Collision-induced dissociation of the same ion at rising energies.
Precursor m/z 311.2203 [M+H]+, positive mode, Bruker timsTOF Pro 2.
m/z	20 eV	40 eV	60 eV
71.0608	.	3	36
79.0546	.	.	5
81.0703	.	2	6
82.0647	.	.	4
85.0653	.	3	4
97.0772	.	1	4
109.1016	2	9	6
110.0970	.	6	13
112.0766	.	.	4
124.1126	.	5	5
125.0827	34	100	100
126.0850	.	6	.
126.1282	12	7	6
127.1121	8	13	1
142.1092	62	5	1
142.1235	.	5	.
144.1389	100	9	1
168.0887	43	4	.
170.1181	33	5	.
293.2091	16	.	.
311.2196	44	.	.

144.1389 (C8H18NO+) is most intense at low collision energy but is overtaken by 125.0827 (C5H9N4+) at high collision energy.
- Which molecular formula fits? C14H26N6O2
- Tentative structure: CCCC1(CO)CCCN1C(=O)NCc1nnc(N(C)C)[nH]1
